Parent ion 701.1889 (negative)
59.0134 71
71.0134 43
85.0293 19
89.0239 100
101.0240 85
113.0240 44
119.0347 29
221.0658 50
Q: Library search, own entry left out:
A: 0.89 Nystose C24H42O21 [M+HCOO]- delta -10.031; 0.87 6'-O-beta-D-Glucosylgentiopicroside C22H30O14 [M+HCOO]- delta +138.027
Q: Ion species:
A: [M+Cl]-
Q: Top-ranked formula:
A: C24H42O21
Q: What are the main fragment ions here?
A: 221.0658 C8H13O7-, 113.0240 C5H5O3-, 101.0240 C4H5O3-, 89.0239 C3H5O3-, 59.0134 C2H3O2-
Q: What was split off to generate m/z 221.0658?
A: C16H29ClO14
Q: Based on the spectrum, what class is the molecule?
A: Organic oxygen compounds > Organooxygen compounds > Carbohydrates and carbohydrate conjugates
Q: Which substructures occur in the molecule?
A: alcohol, glycoside
Q: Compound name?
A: Isomaltotetraose
Q: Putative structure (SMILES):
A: C1(O)C(OCC2OC(OCC3OC(OCC4OC(O)C(O)C(O)C4O)C(O)C(O)C3O)C(O)C(O)C2O)OC(CO)C(O)C1O
Q: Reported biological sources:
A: Lentinula edodes
Q: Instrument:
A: Orbitrap ID-X
Q: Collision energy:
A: 60% (normalized)
